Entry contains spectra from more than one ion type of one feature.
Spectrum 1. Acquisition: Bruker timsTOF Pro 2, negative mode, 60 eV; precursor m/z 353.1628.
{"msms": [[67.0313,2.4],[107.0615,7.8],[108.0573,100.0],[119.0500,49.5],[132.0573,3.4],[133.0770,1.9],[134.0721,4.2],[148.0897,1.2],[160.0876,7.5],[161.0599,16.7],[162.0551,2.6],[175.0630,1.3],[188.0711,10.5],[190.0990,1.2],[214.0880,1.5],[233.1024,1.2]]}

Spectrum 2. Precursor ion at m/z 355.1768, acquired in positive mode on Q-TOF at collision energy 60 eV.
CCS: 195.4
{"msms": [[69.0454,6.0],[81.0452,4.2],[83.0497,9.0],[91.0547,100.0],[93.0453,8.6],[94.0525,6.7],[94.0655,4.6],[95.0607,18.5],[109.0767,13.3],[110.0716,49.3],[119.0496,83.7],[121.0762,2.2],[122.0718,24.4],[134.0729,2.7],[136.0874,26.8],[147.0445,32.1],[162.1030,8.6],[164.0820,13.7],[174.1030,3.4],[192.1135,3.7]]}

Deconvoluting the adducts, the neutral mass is 354.1701 from 353.1628 as [M-H]-; 354.1695 from 355.1768 as [M+H]+.
Q: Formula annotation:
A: C19H22N4O3
Q: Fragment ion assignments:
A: from the [M+H]+ precursor, 147.0445 C9H7O2+, 136.0874 C7H10N3+, 119.0496 C8H7O+, 110.0716 C5H8N3+, 91.0547 C7H7+
Q: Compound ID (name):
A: N-[(3S,4S)-3-[(2-methylpyrimidin-4-yl)amino]oxan-4-yl]-1,3-dihydro-2-benzofuran-5-carboxamide
Q: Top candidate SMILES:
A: Cc1nccc(NC2COCCC2NC(=O)c2ccc3c(c2)COC3)n1
